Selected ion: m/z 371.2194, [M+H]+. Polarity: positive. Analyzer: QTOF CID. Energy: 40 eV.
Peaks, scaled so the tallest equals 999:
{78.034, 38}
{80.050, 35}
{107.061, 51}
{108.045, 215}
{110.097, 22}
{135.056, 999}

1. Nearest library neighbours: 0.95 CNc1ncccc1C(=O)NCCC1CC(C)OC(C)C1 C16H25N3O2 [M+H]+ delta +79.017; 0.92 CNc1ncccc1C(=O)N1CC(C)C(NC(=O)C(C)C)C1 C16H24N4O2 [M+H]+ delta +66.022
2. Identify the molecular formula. C19H26N6O2
3. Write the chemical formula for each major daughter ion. 135.056 C7H7N2O+, 108.045 C6H6NO+, 107.061 C6H7N2+, 80.050 C5H6N+, 78.034 C5H4N+
4. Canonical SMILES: CNc1ncccc1C(=O)N1CCC(C2CC2)C1c1n[nH]c(=O)n1C(C)C
